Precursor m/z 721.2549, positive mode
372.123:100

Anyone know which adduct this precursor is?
[2M+Na]+
Neutral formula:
C18H20FNO5
Instrument:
Bruker timsTOF Pro 2
Collision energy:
20/40/60 eV combined
CCS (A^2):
265.1
